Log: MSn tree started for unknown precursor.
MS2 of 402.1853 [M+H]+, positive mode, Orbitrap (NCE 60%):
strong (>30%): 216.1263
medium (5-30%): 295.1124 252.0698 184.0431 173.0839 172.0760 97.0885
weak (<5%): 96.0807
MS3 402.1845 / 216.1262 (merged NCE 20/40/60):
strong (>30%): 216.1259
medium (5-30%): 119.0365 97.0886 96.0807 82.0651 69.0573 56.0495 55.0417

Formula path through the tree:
C21H28N3O3S+, minus C8H12NO2S gives C13H16N2O+
formula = C21H27N3O3S
class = Organic oxygen compounds > Organooxygen compounds > Carbonyl compounds
name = N-[4-[1-[2-(6-methylpyridin-2-yl)ethyl]piperidine-4-carbonyl]phenyl]methanesulfonamide
smiles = Cc1cccc(CCN2CCC(C(=O)c3ccc(NS(C)(=O)=O)cc3)CC2)n1
